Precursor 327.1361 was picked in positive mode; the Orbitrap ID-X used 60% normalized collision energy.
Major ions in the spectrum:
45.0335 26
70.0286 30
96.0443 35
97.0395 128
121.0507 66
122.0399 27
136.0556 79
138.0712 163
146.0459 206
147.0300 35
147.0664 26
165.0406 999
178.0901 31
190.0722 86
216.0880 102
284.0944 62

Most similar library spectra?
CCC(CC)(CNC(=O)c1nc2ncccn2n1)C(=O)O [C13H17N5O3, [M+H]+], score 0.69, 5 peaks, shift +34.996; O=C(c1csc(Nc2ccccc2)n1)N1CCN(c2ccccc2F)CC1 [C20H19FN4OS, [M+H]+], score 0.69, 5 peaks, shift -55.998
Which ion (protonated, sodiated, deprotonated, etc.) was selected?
[M+H]+
Neutral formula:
C16H15FN6O
Resolved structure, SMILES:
n1cccn2nc(C(=O)N3CCN(c4ccc(F)cc4)CC3)nc12
